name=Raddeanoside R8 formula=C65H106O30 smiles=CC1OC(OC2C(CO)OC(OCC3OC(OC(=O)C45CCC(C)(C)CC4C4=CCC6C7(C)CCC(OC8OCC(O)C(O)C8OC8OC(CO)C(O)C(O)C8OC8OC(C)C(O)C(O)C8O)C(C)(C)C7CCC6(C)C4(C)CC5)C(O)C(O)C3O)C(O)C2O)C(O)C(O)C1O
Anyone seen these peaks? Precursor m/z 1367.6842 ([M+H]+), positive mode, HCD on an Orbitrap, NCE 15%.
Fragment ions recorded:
85.0285 250
111.0443 230
129.0551 376
147.0657 249
225.0774 169
243.0875 180
255.0878 149
257.1034 181
259.0836 138
273.0986 703
279.1091 748
293.1251 999
295.1042 352
309.1200 902
325.1154 163
425.1686 142
439.3592 429
441.1627 182
455.1804 168
471.1735 111
